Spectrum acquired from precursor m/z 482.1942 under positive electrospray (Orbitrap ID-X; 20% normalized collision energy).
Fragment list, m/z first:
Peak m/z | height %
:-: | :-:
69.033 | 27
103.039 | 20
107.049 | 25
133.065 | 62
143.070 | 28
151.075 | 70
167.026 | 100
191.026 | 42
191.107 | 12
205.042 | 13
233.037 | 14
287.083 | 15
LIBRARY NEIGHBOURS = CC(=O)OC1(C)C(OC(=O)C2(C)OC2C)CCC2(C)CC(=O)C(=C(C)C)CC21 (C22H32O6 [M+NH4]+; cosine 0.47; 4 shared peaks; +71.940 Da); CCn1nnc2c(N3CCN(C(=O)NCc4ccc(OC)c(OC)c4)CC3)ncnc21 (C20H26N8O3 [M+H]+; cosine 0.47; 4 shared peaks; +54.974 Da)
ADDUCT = [M+NH4]+
FORMULA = C24H29ClO7
PRECURSOR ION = C24H33ClNO7+
CLASS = Benzenoids > Benzene and substituted derivatives
SMILES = OCC1OC(c2ccc(Cl)c(Cc3ccc(OCCOC4CC4)cc3)c2)C(O)C(O)C1O
NAME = Bexagliflozin
